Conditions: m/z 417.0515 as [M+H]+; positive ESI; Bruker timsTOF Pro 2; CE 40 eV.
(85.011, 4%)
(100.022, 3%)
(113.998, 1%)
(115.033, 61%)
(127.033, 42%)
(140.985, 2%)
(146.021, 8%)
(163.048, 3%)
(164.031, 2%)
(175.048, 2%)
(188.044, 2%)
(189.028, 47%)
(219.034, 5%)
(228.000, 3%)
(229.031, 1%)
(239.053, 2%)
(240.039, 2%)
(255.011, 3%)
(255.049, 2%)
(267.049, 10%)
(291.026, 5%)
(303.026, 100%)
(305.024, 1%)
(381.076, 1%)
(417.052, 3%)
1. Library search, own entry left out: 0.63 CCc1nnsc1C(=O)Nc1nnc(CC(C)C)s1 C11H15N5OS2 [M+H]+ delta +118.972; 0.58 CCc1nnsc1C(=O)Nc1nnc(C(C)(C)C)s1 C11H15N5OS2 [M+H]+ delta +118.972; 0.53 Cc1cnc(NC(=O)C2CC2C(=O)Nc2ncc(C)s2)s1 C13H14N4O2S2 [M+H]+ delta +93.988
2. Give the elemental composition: C15H12ClF3N6OS
3. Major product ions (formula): 146.021 C6H3F3N+, 127.033 C5H7N2S+, 115.033 C4H7N2S+
4. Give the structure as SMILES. Nc1nc(CCNc2cnn(-c3ccc(C(F)(F)F)cn3)c(=O)c2Cl)cs1
